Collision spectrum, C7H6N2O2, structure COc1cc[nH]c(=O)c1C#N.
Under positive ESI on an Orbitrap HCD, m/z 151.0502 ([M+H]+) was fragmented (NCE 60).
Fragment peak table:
55.0176|0.42, 64.0179|0.50 C4H2N+, 66.0335|0.28 C4H4N+, 70.0284|0.74, 78.0334|0.26 C5H4N+, 82.0283|1.00 C4H4NO+, 118.0157|0.22 C6H2N2O+, 151.0498|0.26 C7H7N2O2+
